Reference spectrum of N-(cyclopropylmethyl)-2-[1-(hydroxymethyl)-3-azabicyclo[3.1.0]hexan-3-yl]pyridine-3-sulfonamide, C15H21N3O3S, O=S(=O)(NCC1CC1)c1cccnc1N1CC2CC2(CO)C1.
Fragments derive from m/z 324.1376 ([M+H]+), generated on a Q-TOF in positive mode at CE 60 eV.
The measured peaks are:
(77.039 39) (C6H5+)
(78.034 62) (C5H4N+)
(93.045 100) (C5H5N2+)
(105.045 20) (C6H5N2+)
(117.057 26)
(118.053 30) (C7H6N2+)
(119.060 28) (C7H7N2+)
(131.061 49)
(155.060 43) (C10H7N2+)
(156.068 30)
(157.076 23) (C10H9N2+)
(169.076 60) (C11H9N2+)
CCS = 176.4
